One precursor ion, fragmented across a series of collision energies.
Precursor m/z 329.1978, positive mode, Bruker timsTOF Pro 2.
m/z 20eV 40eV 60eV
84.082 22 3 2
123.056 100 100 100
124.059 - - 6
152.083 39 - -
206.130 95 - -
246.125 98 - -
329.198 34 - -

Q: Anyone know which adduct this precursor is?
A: [M+H]+
Q: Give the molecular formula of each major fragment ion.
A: 206.130 C11H16N3O+; 152.083 C7H10N3O+; 123.056 C6H7N2O+; 84.082 C5H10N+
Q: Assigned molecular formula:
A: C18H24N4O2
Q: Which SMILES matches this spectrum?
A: COc1cccc(NC2CCN(C(=O)c3n[nH]c(C)c3C)CC2)c1
Q: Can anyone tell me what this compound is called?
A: 1-(4,5-dimethyl-1H-pyrazole-3-carbonyl)-N-(3-methoxyphenyl)piperidin-4-amine
